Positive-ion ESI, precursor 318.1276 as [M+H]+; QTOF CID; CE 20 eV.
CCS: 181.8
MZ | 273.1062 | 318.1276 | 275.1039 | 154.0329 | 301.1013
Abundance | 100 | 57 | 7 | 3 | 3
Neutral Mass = 317.1198
Formula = C16H19N3O2S
Fragments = 273.1062 C15H17N2OS+; 154.0329 C7H8NOS+
Smiles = CCCc1ncc(C(=O)NC(Cc2ccccc2)C(N)=O)s1
